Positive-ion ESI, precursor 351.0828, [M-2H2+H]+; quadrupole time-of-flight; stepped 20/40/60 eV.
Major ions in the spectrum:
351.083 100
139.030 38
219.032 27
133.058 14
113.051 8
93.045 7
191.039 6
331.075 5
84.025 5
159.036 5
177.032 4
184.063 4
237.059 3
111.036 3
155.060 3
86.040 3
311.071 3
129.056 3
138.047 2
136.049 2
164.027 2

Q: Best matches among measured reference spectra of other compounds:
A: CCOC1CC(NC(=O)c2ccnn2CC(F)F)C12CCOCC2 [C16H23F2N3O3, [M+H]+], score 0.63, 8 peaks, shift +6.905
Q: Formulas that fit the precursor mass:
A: C16H17ClF2N4O (+2.6 ppm), C9H20ClN8O3P (-4.6 ppm), C12H18N8OS2 (+6.6 ppm), C19H15F5O (+7.1 ppm); 105 CHNOPSFCl formulas within 10 ppm
Q: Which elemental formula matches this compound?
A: C16H17ClF2N4O
Q: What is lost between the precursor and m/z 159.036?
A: C10H9ClN2
Q: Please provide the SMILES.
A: c1cnn(CC(F)F)c1C(=O)NC1CCN(c2ccc(Cl)cc2)C1
Q: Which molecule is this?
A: N-[1-(4-chlorophenyl)pyrrolidin-3-yl]-1-(2,2-difluoroethyl)-1H-pyrazole-5-carboxamide
